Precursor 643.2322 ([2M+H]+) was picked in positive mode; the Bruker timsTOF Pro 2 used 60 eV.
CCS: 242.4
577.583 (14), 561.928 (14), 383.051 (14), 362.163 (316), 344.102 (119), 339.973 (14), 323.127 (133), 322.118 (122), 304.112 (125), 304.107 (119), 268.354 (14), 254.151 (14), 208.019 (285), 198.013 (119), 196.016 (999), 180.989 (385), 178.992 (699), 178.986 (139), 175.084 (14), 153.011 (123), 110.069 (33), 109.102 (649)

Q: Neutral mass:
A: 321.1132
Q: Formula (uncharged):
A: C17H20ClNO3
Q: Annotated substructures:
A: amide; alcohol; benzene ring; furan; aryl chloride
Q: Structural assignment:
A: O=C(NCC1CCCC(CO)C1)c1cc2cc(Cl)ccc2o1
Q: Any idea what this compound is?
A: 5-chloro-N-{[(1S,3R)-3-(hydroxymethyl)cyclohexyl]methyl}-1-benzofuran-2-carboxamide
